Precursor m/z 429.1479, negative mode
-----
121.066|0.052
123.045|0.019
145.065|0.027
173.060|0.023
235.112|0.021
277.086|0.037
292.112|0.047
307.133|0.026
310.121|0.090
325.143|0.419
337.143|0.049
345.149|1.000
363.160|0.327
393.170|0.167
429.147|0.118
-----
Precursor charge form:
[M+Cl]-
Determine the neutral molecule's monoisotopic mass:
394.1792
Formula:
C21H27FO6
Fragment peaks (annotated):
393.170 C21H26FO6-, 363.160 C20H24FO5-, 310.121 C19H18O4-, 121.066 C8H9O-
Predicted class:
Lipids and lipid-like molecules > Steroids and steroid derivatives > Hydroxysteroids
Identity:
triamcinolone
Assigned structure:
CC12C=CC(=O)C=C1CCC1C3CC(O)C(O)(C(=O)CO)C3(C)CC(O)C12F
Instrument:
Orbitrap ID-X, MSn scans merged into one pseudo-MS2
Collision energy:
merged NCE 20/30/40/60
